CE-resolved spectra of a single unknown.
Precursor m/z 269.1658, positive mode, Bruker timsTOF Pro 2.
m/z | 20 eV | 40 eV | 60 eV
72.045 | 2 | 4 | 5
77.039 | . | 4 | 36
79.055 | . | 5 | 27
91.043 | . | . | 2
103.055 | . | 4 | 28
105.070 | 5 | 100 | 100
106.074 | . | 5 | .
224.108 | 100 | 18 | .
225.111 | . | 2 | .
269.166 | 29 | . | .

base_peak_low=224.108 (C15H14NO+); base_peak_high=105.070 (C8H9+)
ADDUCT	[M+H]+
FRAGMENTS	224.108 C15H14NO+; 105.070 C8H9+; 103.055 C8H7+; 79.055 C6H7+; 77.039 C6H5+
FORMULA	C17H20N2O
SMILES	Cc1cccc(CNc2ccc(C(=O)N(C)C)cc2)c1
